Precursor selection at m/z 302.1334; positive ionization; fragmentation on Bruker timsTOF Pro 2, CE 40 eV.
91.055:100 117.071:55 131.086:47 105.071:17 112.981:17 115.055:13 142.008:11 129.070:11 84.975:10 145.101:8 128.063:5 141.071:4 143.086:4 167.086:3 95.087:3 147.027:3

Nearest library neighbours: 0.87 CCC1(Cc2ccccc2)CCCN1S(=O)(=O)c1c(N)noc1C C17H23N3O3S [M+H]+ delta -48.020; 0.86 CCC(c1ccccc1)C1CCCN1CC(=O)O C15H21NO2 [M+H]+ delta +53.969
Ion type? [M+H]+
Neutral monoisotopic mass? 301.1249
Proposed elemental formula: C16H19N3OS
Annotate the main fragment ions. 142.008 C4H4N3OS+, 131.086 C10H11+, 129.070 C10H9+, 117.071 C9H9+, 115.055 C9H7+, 112.981 C3HN2OS+, 105.071 C8H9+, 91.055 C7H7+
Any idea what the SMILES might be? CCC(c1ccccc1)C1CCCN1C(=O)c1csnn1
